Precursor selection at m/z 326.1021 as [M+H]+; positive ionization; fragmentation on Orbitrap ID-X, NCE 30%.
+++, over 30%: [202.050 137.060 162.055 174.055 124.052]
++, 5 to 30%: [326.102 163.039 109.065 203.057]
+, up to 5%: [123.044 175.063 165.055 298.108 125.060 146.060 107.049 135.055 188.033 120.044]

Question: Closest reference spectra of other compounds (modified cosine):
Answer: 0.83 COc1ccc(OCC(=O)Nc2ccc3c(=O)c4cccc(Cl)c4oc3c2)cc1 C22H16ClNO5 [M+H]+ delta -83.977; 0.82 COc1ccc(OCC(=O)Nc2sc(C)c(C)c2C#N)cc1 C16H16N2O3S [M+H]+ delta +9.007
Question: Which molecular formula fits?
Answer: C18H15NO5
Question: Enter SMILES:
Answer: COc1ccc(OCC(=O)Nc2cc(=O)oc3ccccc23)cc1
